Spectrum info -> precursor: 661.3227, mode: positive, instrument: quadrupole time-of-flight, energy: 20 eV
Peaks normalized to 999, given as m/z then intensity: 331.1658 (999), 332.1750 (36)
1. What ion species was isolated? [2M+H]+
2. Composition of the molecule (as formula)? C18H22N2O4
3. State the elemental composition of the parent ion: C36H45N4O8+
